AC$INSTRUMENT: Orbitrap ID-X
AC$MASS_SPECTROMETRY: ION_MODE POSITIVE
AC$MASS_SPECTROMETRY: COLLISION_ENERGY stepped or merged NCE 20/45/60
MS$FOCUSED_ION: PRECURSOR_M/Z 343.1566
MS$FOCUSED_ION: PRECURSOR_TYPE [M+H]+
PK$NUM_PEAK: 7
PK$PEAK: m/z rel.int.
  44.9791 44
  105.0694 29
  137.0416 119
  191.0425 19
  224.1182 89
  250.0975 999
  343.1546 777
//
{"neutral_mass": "342.1499", "formula": "C20H23ClN2O", "precursor_ion": "C20H24ClN2O+", "smiles": "Cc1cc(C)c(N2CCN(C(=O)c3ccc(Cl)cc3)CC2)c(C)c1"}
